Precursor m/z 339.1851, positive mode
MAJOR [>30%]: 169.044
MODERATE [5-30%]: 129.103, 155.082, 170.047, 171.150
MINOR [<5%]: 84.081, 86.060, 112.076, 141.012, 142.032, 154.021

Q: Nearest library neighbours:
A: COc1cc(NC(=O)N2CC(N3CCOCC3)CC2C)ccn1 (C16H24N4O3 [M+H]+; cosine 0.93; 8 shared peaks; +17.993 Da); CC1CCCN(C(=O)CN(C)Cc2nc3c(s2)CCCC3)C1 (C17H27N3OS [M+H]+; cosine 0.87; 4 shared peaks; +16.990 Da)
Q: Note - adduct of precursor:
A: [M+H]+
Q: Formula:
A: C16H26N4O2S
Q: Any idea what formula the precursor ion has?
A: C16H27N4O2S+
Q: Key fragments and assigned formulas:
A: 171.150 C9H19N2O+, 169.044 C7H9N2OS+, 155.082 C7H11N2O2+, 129.103 C6H13N2O+, 112.076 C6H10NO+
Q: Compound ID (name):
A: N-(4-ethyl-5-methyl-1,3-thiazol-2-yl)-2-methyl-4-(morpholin-4-yl)pyrrolidine-1-carboxamide
Q: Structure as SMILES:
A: CC1CC(N2CCOCC2)CN1C(=O)Nc1nc(CC)c(C)s1
Q: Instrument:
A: Bruker timsTOF Pro 2
Q: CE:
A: 40 eV
Q: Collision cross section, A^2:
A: 264.6
